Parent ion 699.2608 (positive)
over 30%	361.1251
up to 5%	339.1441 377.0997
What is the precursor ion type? [2M+Na]+. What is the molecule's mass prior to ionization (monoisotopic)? 338.1354. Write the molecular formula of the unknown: C16H17F3N4O. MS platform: Bruker timsTOF Pro 2. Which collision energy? stepped 20/40/60 eV. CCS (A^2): 236.2.
